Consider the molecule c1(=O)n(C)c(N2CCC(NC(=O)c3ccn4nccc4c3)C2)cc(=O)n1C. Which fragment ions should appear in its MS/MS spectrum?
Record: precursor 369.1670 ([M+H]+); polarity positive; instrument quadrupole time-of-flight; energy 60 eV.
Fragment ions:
82.029	0.10 (C4H4NO+)
90.034	0.21
94.066	0.07
117.045	1.00 (C7H5N2+)
131.061	0.20
144.056	0.05 (C8H6N3+)
145.040	0.55 (C8H5N2O+)
158.072	0.14 (C9H8N3+)
Ion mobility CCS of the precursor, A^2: 192.5
